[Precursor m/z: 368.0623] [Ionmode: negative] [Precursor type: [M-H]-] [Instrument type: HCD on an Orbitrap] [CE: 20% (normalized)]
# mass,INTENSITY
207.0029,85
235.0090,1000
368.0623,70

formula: C19H16ClN3OS
fragments: 207.0029 C12H3N2S-
rdbe: 13
smiles: c1ccccc1CNC(=O)CSc1ccc(-c2ccc(Cl)cc2)nn1
